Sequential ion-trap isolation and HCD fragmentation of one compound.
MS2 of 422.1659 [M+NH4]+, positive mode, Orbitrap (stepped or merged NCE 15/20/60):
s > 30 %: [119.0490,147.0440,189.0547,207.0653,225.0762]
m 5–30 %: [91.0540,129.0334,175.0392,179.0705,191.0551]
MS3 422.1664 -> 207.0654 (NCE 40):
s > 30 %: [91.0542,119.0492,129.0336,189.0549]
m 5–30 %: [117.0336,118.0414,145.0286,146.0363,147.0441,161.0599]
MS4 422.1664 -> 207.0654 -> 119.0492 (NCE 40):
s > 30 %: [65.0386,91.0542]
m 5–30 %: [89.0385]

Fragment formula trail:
C17H28NO11+ -(C6H17NO7)-> C11H11O4+ -(C3H4O3)-> C8H7O+
{"formula": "C17H24O11", "class": "Terpene glycosides", "name": "Theviridoside", "smiles": "COC(=O)C1=COC(OC2OC(CO)C(O)C(O)C2O)C2C(CO)=CCC12O"}
